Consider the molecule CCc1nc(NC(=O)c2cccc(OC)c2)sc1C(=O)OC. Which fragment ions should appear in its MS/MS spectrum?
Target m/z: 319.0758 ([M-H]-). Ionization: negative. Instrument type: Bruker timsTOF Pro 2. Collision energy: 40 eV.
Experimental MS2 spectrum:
<mz>84.0037 124.0103 148.9930 152.0050 160.0278 161.0354 175.0520 184.0314 211.0515 229.0078 239.0458 243.0219 261.0467 271.0727 304.0535 319.0755</mz>
<intensity>9 6 13 22 41 44 100 91 7 5 14 6 11 11 15 8</intensity>
Ion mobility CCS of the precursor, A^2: 180.3
